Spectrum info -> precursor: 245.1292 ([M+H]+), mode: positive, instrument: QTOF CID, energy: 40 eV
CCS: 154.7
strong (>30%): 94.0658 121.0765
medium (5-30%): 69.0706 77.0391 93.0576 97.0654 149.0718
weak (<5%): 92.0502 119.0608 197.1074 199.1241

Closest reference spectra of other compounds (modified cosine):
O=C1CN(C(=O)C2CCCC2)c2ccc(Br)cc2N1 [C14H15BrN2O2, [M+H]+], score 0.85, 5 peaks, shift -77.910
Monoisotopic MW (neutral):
244.1212
Formula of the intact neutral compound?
C14H16N2O2
functional_groups:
amide; lactam; benzene ring
Inferred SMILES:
O=C1CN(C(=O)C2CCCC2)c2ccccc2N1
Best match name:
4-cyclopentanecarbonyl-1,2,3,4-tetrahydroquinoxalin-2-one
